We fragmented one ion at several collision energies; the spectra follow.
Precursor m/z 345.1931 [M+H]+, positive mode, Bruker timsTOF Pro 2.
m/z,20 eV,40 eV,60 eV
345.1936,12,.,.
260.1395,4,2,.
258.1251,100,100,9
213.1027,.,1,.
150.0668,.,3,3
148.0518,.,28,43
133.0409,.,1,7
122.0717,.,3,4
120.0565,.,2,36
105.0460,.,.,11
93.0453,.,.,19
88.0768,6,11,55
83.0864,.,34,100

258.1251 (C14H16N3O2+) is most intense at low collision energy but is overtaken by 83.0864 (C6H11+) at high collision energy.
Major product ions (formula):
258.1251 C14H16N3O2+, 148.0518 C7H6N3O+, 120.0565 C6H6N3+, 105.0460 C6H5N2+, 93.0453 C5H5N2+, 88.0768 C4H10NO+, 83.0864 C6H11+
Which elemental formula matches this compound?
C18H24N4O3
Best-matching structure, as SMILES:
c1(CN2CCOCC2)c[nH]c(=O)c(-c2noc(C3CCCCC3)n2)c1
